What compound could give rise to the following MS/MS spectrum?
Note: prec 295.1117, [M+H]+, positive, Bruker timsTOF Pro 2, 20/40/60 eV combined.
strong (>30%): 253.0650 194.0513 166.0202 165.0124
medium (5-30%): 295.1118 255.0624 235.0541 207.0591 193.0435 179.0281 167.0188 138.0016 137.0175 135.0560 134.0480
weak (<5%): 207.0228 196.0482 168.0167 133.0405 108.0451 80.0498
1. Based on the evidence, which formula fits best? C14H18N2O3S
2. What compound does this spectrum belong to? propan-2-yl 2-[(6-ethoxy-1H-1,3-benzodiazol-2-yl)sulfanyl]acetate
3. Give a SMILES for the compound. CCOc1ccc2nc(SCC(=O)OC(C)C)[nH]c2c1
